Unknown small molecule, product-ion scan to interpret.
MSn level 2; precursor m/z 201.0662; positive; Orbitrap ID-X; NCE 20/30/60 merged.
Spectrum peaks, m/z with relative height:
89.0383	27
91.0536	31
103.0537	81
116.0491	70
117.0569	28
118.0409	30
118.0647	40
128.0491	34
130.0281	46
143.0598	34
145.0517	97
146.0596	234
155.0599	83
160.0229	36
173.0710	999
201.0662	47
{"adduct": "[M+H-H2O]+", "neutral_mass": "218.0691", "neutral_losses": "CO (carbon monoxide) to 173.0710; CH2O2 (formic acid (or H2O + CO)) to 155.0599", "formula": "C11H10N2O3", "rdbe": "8", "smiles": "Cc1nn(CC(=O)O)c(=O)c2ccccc12"}
